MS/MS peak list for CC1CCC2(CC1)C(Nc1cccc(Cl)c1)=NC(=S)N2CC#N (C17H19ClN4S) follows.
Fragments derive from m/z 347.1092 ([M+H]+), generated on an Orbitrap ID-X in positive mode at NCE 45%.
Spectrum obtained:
Ion m/z, Abundance %, label
95.085, 20, C7H11+
105.069, 10, C8H9+
124.112, 47, C8H14N+
152.027, 30, C6H6N3S+
161.107, 11, C10H13N2+
181.079, 10, C9H13N2S+
183.095, 44, C9H15N2S+
193.079, 15, C10H13N2S+
220.090, 34, C11H14N3S+
221.098, 100, C11H15N3S+
222.104, 10, 
232.089, 31, C14H15ClN+
249.115, 27, C14H18ClN2+
261.115, 14, C15H18ClN2+
288.126, 31, C16H19ClN3+
347.109, 12, C17H20ClN4S+
